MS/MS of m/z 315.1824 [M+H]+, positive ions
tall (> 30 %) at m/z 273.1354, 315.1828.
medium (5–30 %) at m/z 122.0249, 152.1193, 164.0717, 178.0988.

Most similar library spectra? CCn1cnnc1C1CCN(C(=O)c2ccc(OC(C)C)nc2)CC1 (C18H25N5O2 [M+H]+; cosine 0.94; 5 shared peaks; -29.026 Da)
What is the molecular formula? C17H22N4O2
What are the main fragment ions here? 273.1354 C14H17N4O2+, 178.0988 C9H12N3O+, 164.0717 C9H10NO2+, 152.1193 C8H14N3+, 122.0249 C6H4NO2+
Proposed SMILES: CC(C)Oc1ccc(C(=O)N2CCCC(c3ccn[nH]3)C2)cn1
Instrument: Bruker timsTOF Pro 2
Collision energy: 20 eV
CCS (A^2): 180.1
